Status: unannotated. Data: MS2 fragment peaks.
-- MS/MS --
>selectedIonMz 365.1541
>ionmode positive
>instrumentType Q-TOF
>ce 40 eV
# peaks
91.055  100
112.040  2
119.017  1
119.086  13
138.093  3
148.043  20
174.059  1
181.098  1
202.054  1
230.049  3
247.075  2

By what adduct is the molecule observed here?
[M+H]+
Which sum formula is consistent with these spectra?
C18H24N2O4S
Structural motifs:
amide; lactam; benzene ring
Output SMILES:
CCC(NC(=O)C1CC(=O)N(C2CCS(=O)(=O)C2)C1)c1ccccc1
